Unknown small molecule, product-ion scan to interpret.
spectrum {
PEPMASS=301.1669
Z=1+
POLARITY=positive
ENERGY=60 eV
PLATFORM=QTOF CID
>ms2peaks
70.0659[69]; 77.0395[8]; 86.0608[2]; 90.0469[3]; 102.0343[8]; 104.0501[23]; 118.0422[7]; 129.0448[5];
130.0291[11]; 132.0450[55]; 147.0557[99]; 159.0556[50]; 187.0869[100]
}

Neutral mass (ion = [M+H]+): 301.1669 - 1.0073 = 300.1596 Da.
10 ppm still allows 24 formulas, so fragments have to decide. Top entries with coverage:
C8H22ClFN8O +2.4 ppm, 54%
C16H20N4O2 +3.3 ppm, 98%
C8H25ClN8S -5.1 ppm, 52%
C11H21ClN8 +6.2 ppm, 95%
C9H17FN10O +8.5 ppm, 85%
Alternative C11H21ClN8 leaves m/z 86.0608 unexplained; C16H20N4O2 annotates it as C4H8NO+.
Best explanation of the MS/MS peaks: C16H20N4O2 (+3.3 ppm, RDBE 9).
Working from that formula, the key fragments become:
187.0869 C11H11N2O+, loss of C5H10N2O
159.0556 C9H7N2O+, loss of C7H14N2O
147.0557 C8H7N2O+, loss of C8H14N2O
130.0291 C8H4NO+, loss of C8H17N3O
129.0448 C8H5N2+, loss of C8H16N2O2
77.0395 C6H5+, loss of C10H16N4O2; phenyl
70.0659 C4H8N+, loss of C12H13N3O2; pyrrolinium (proline/pyrrolidine immonium)
Fragment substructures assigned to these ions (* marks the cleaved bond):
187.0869 *C(C)Cn1ncc2ccccc2c1=O
159.0556 *Cn1ncc2ccccc2c1=O
147.0557 *n1ncc2ccccc2c1=O
70.0659 *C1CCCN1
The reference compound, CC(Cn1ncc2ccccc2c1=O)NC(=O)C1CCCN1, has the formula C16H20N4O2.
